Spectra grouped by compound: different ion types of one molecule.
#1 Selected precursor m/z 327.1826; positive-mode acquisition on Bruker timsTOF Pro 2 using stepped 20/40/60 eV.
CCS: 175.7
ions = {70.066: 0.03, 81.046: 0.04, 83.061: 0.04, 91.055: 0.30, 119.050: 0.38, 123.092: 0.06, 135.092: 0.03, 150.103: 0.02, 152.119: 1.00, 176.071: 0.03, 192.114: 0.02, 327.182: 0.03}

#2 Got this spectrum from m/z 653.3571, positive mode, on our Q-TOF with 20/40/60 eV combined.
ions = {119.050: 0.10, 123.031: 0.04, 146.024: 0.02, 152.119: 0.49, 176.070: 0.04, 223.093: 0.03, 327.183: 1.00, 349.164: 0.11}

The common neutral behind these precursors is 326.1753 from 327.1826 as [M+H]+, 326.1749 from 653.3571 as [2M+H]+.
Formula: C18H22N4O2
Fragments: from the [2M+H]+ precursor, 327.183 C18H23N4O2+, 176.070 C10H10NO2+, 152.119 C8H14N3+, 119.050 C8H7O+
Smiles: Cc1ccccc1C(=O)NCC(=O)N1CCCC(c2ccn[nH]2)C1
Name: 2-methyl-N-{2-oxo-2-[3-(1H-pyrazol-5-yl)piperidin-1-yl]ethyl}benzamide
